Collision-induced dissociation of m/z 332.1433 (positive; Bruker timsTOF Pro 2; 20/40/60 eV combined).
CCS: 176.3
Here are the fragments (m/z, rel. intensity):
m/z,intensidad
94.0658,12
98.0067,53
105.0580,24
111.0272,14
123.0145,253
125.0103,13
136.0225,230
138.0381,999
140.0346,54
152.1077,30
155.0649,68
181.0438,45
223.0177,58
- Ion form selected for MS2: [M+H]+
- Can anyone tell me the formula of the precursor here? C17H22N3O2S+
- Peak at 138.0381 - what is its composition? C7H8NS+
- What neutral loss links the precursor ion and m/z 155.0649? C10H11NO2
- Formula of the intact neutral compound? C17H21N3O2S
- Which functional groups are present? urea, benzene ring, thiazole
- Please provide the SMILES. Cc1cccc(OCCNC(=O)NC(c2nccs2)C2CC2)c1
